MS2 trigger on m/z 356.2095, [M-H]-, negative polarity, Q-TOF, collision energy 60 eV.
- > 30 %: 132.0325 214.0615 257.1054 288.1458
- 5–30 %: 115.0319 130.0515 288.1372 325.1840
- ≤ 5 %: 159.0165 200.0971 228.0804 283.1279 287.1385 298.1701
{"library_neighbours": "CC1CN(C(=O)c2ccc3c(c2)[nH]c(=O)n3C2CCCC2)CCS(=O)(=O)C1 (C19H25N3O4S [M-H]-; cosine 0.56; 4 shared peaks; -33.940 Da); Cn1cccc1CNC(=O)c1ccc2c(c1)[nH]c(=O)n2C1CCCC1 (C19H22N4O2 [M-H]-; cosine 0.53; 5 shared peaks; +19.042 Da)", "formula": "C19H27N5O2", "fragments": "288.1458 C14H18N5O2-; 287.1385 C14H17N5O2-; 257.1054 C13H13N4O2-; 214.0615 C11H8N3O2-", "rdbe": "9", "smiles": "CN1CCN(C(=O)c2ccc3c(c2)[nH]c(=O)n3C2CCCC2)C(CN)C1"}
